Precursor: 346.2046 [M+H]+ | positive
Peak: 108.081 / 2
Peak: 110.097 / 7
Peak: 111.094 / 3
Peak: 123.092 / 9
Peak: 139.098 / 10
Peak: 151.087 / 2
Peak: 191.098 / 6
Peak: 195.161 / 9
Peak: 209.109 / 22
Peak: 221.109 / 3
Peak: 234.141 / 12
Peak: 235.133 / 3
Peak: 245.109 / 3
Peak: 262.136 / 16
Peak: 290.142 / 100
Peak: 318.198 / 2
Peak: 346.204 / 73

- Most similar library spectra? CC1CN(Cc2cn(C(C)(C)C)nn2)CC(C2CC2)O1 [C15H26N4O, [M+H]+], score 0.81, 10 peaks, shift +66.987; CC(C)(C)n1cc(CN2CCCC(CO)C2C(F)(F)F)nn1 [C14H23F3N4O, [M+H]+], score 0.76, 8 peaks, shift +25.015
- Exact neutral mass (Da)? 345.1965
- Formula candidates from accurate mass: C18H24FN5O (+2.4 ppm), C18H27N5S (-4.0 ppm), C15H30F3NO2S (+6.9 ppm), C11H29FN5O4P (+9.3 ppm), C17H32ClN3S (-9.3 ppm); 26 CHNOPSFCl formulas within 10 ppm
- Candidate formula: C18H24FN5O
- What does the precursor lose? C4H8 (butene) to 290.142
- Proposed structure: c1ccc(N2CCC(N(C)Cc3cn(C(C)(C)C)nn3)C2=O)c(F)c1
- Give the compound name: 3-{[(1-tert-butyl-1H-1,2,3-triazol-4-yl)methyl](methyl)amino}-1-(2-fluorophenyl)pyrrolidin-2-one
- Instrument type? Bruker timsTOF Pro 2
- Collision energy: 20 eV
- CCS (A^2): 186.0
